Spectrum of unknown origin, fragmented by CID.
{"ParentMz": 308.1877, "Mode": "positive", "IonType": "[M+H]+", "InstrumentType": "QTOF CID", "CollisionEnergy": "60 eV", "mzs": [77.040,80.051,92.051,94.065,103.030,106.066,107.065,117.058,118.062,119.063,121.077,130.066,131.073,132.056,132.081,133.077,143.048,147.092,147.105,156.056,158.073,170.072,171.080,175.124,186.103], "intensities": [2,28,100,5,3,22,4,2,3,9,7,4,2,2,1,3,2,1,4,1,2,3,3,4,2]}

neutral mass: 307.1797
precursor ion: C18H22N5+
fragments: 106.066 C7H8N+; 92.051 C6H6N+; 80.051 C5H6N+
formula: C18H21N5
rdbe: 11
groups: tertiary amine; aniline nitrogen; nitrile; pyridine; piperidine
smiles: CN(c1ccc(C#N)cn1)C1CCN(Cc2ccncc2)CC1
